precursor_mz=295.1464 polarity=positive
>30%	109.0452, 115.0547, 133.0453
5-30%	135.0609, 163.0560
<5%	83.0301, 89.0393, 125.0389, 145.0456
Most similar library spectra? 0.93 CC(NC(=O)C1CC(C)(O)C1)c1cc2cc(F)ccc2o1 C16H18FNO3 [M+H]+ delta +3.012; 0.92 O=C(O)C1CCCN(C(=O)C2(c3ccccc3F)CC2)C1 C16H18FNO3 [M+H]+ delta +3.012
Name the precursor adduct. [M+H]+
Molecular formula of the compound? C15H19FN2O3
Which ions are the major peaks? 163.0560 C10H8FO+, 135.0609 C9H8F+, 133.0453 C9H6F+, 115.0547 C9H7+, 109.0452 C7H6F+
Translate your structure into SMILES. CCC(CO)NC(=O)NC(C)c1cc2cccc(F)c2o1
Instrument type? Bruker timsTOF Pro 2
Energy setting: 60 eV
